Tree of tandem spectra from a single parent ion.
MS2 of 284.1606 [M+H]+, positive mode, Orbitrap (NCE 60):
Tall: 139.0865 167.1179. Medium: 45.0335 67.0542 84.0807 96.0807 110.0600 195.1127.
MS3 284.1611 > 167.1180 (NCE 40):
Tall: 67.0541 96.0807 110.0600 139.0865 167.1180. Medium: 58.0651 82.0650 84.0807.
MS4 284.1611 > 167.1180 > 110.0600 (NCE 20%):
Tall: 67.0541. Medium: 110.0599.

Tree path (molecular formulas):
C13H22N3O4+ -(C4H7NO3)-> C9H15N2O+ -(C3H7N)-> C6H8NO+
MolecularFormula: C13H21N3O4. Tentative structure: COCC(=O)NCCCN1C(=O)NC2(CCCC2)C1=O.
